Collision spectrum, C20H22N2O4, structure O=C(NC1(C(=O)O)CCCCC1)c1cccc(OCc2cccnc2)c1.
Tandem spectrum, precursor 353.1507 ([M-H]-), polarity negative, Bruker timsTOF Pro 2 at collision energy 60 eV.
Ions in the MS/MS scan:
[92.0260, 538] <C6H4O->
[105.0343, 40] <C7H5O->
[145.0659, 34]
[173.0482, 47] <C10H7NO2->
[173.0969, 85]
[182.0613, 37] <C12H8NO->
[214.0869, 21] <C13H12NO2->
[216.1030, 1000] <C13H14NO2->
